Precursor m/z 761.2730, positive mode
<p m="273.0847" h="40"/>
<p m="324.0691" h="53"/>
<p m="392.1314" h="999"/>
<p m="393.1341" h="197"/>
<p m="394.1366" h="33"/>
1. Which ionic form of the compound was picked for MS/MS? [2M+Na]+
2. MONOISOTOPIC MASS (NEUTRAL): 369.1413
3. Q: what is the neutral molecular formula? C16H18F3N5O2
4. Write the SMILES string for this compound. CC(C1CC1)N(CC(F)(F)F)C(=O)Cn1nnn(-c2ccccc2)c1=O
5. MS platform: Bruker timsTOF Pro 2
6. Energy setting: 40 eV
7. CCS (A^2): 256.1
